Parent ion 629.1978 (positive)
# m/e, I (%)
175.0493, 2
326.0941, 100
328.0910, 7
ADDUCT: [2M+Na]+
NEUTRAL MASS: 303.1041
FORMULA: C15H17N3O2S
PRECURSOR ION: C30H34N6NaO4S2+
INSTRUMENT: Bruker timsTOF Pro 2
COLLISION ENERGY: 40 eV
CCS: 255.9
